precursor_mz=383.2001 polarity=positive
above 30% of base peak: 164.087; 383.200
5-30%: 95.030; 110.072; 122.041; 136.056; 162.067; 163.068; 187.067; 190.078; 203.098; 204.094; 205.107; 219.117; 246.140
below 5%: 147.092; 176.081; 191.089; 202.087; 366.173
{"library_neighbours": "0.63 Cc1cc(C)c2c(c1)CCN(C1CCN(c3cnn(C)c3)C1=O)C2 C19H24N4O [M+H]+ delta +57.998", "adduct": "[M+H]+", "candidate_formulas": "C14H28ClF5N4 (+1.5 ppm), C20H23FN6O (+2.8 ppm), C16H28F2N2O6 (+3.4 ppm); 67 CHNOPSFCl formulas within 10 ppm", "formula": "C20H23FN6O", "groups": "lactam; benzene ring; pyrazole; aryl fluoride", "smiles": "CCCc1c(NC2CCN(c3cnn(C)c3)C2=O)cnn1-c1ccc(F)cc1", "instrument": "Bruker timsTOF Pro 2", "collision_energy": "20/40/60 eV combined", "ccs": "199.6"}
